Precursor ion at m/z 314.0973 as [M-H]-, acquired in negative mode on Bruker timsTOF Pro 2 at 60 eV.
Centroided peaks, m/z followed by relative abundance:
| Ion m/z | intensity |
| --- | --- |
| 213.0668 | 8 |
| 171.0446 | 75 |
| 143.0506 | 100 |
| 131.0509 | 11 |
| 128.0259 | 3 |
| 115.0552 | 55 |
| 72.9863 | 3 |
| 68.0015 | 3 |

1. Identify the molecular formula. C16H17N3O2S
2. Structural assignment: Cc1ccc2occ(CC(=O)Nc3nnc(C(C)C)s3)c2c1
